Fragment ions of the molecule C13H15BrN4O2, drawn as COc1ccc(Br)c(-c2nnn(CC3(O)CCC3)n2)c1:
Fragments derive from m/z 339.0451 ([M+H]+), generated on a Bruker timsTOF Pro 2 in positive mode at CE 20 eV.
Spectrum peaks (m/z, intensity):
<pre>
254.988=100 <C8H8BrN4O+>
211.971=35
148.064=12
226.981=7
339.045=7 <C13H16BrN4O2+>
</pre>
